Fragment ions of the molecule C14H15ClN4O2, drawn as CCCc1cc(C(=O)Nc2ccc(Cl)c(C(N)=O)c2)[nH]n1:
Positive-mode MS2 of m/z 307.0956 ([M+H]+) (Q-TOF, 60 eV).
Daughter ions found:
strong (>30%): 108.032 137.071
medium (5-30%): 80.037
weak (<5%): 79.029 79.054 90.034 91.055 92.051 99.000
